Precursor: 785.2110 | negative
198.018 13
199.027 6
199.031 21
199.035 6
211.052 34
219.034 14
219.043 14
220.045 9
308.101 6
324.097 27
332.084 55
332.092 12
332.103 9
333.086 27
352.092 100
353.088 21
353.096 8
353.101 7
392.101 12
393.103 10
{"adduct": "[2M-H]-", "neutral_mass": "393.1100", "formula": "C19H15F4N3O2", "rdbe": "12", "groups": "amide; benzene ring; pyrazole; trifluoromethyl; aryl fluoride", "smiles": "O=c1cc(C(=O)NC(c2ccc(F)cc2)C(F)(F)F)[nH]n1-c1ccc(C)cc1", "instrument": "Bruker timsTOF Pro 2", "collision_energy": "60 eV", "ccs": "272.6"}
